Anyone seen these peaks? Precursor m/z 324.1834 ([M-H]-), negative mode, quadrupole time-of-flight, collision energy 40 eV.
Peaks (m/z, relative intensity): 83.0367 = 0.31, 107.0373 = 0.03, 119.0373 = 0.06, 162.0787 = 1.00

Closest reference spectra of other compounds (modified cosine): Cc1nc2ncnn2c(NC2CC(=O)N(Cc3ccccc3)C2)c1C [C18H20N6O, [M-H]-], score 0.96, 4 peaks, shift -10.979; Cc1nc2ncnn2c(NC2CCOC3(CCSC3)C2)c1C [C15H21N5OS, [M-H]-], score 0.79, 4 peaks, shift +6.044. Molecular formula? C18H23N5O. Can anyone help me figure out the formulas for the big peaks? 162.0787 C7H8N5-. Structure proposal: Cc1nc2ncnn2c(NCc2ccccc2COC(C)C)c1C.
